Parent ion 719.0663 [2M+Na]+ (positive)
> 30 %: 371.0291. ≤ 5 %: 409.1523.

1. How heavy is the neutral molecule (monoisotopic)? 348.0392
2. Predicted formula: C13H11F3N2O4S
3. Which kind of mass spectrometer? Bruker timsTOF Pro 2
4. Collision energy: 20 eV
5. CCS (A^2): 246.2
